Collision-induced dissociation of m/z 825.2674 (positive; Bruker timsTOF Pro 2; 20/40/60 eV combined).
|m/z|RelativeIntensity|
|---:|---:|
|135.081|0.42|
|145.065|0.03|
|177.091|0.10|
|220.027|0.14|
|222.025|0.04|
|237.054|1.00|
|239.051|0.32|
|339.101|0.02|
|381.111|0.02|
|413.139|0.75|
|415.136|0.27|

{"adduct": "[2M+H]+", "neutral_mass": "412.1302", "formula": "C21H21ClN4O3", "fragments": "220.027 C10H7ClN3O+, 177.091 C11H13O2+, 135.081 C9H11O+", "groups": "ester, amide, methoxy, benzene ring, aryl chloride", "smiles": "COC(=O)CC(NC(=O)c1nc(C)n(-c2ccc(Cl)cc2)n1)c1ccc(C)cc1"}
